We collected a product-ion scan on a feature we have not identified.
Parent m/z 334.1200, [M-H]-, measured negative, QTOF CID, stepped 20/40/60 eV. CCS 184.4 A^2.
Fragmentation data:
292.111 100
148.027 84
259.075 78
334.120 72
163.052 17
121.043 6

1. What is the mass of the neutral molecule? 335.1270
2. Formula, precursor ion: C19H16N3O3-
3. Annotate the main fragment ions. 292.111 C17H14N3O2-, 163.052 C8H7N2O2-
4. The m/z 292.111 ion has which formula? C17H14N3O2-
5. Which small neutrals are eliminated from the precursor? C2H2O (ketene) to 292.111
6. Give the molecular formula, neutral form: C19H17N3O3
7. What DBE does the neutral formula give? 13
8. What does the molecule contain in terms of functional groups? amide; methoxy; benzene ring; pyridine
9. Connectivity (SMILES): c12ncccc1cccc2C(=O)Nc1cc(OC)ccc1NC(C)=O
